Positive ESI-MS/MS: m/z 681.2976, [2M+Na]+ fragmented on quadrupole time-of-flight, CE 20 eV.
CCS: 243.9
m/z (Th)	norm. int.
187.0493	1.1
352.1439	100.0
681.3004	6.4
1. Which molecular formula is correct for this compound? C18H20FN3O2
